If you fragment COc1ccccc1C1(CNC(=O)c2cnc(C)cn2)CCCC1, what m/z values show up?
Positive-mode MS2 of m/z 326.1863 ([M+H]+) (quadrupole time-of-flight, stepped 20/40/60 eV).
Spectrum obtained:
intense: 91.0548 [C7H7+] / 121.0653 [C8H9O+] / 138.0668 [C6H8N3O+] / 326.1874 [C19H24N3O2+] | moderate: 81.0705 [C6H9+] / 93.0454 [C5H5N2+] / 93.0706 [C7H9+] / 121.0404 [C6H5N2O+] / 218.1296 [C12H16N3O+] | faint: 79.0548 [C6H7+] / 189.1281 [C13H17O+]
CCS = 175.2
